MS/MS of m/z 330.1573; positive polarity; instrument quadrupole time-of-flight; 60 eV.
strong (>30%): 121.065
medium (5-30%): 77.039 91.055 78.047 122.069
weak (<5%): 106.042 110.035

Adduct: [M+H]+
Formula: C16H19N5O3
Groups: amide; lactam; methoxy; benzene ring
Smiles: COc1ccc(CN2CCC(NC(=O)c3cnn(C)n3)C2=O)cc1
Name: N-{1-[(4-methoxyphenyl)methyl]-2-oxopyrrolidin-3-yl}-2-methyl-2H-1,2,3-triazole-4-carboxamide
